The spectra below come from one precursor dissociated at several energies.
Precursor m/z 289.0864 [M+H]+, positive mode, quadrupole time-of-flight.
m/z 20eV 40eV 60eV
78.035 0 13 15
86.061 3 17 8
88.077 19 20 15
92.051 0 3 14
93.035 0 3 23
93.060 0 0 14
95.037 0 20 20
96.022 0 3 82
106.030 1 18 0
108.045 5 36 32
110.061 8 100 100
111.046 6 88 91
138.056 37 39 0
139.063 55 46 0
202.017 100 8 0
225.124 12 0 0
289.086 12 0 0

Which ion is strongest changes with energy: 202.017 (C7H8NO4S+) at the low end, 110.061 (C6H8NO+) at the high end.
1. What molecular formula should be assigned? C11H16N2O5S
2. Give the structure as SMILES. COc1cc(O)cc(NS(=O)(=O)N2CCOCC2)c1
